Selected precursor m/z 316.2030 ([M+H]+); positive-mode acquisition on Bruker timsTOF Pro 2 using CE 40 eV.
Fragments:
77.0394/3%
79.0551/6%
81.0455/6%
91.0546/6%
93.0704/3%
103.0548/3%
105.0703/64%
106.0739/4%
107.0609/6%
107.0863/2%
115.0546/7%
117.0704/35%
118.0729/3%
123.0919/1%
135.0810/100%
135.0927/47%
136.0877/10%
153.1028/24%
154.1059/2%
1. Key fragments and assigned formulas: 153.1028 C8H13N2O+; 135.0927 C8H11N2+; 135.0810 C9H11O+; 117.0704 C9H9+; 105.0703 C8H9+
2. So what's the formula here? C18H25N3O2
3. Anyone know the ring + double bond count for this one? 8
4. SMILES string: CC(NCC1CCCOC1c1ccn[nH]1)c1cccc(CO)c1
